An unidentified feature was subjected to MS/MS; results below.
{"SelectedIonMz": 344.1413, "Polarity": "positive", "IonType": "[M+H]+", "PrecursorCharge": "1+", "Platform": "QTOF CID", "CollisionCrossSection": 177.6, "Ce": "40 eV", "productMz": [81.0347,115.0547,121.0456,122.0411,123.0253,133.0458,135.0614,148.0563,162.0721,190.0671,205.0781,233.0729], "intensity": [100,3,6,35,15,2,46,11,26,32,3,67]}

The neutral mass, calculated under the [M+H]+ assumption, is 344.1413 - 1.0073 = 343.1340 Da.
Exam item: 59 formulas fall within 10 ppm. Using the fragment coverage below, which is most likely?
C11H18FN9OS +0.3 ppm, 100%
C18H18FN3O3 +2.3 ppm, 100%
C16H23FNO4P -2.5 ppm, 100%
Fragment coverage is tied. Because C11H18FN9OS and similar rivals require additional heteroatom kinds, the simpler C18H18FN3O3 is chosen (+2.3 ppm; RDBE 11).
Taking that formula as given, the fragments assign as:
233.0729 C12H10FN2O2+, loss of C6H9NO
205.0781 C11H10FN2O+, loss of C7H9NO2
190.0671 C11H9FNO+, loss of C7H10N2O2
162.0721 C10H9FN+, loss of C8H10N2O3
148.0563 C9H7FN+, loss of C9H12N2O3
Fragment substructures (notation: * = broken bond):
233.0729 *C(=O)NCCc1coc(-c2ccc(F)cc2)n1
205.0781 *NCCc1coc(-c2ccc(F)cc2)n1
190.0671 *CCc1coc(-c2ccc(F)cc2)n1
Everything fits C(Cc1coc(-c2ccc(F)cc2)n1)NC(=O)N(C)Cc1ccco1, a C18H18FN3O3 molecule.
